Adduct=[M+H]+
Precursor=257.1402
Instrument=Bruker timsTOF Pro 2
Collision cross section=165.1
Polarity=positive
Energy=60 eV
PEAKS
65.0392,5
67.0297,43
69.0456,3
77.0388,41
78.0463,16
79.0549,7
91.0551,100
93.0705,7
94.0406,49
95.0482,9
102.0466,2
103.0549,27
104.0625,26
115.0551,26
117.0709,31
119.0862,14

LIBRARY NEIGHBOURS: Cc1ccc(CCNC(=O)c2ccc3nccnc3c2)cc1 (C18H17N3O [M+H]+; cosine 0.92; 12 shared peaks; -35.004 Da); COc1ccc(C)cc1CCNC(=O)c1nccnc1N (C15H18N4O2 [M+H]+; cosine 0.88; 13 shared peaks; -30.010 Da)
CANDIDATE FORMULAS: C14H16N4O (+2.0 ppm), C11H17FN4O2 (-2.5 ppm), C13H20O5 (+7.2 ppm), C10H22ClFN2O2 (-9.6 ppm); 14 CHNOPSFCl formulas within 10 ppm
FORMULA: C14H16N4O
SMILES: c1cc(C)ccc1CCNC(=O)c1nccnc1N
